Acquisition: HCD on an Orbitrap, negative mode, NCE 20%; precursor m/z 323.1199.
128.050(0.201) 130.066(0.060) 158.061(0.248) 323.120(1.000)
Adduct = [M-H]-
Neutral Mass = 324.1274
Candidate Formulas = C19H17FN2O2 (-0.7 ppm), C11H19ClF2N6O (-1.6 ppm), C14H26ClO4P (+4.5 ppm); 27 CHNOPSFCl formulas within 5 ppm
Formula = C19H17FN2O2
Fragments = 158.061 C10H8NO-; 130.066 C9H8N-; 128.050 C9H6N-
Smiles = COc1ccc2nccc(C(=O)NCCc3ccc(F)cc3)c2c1
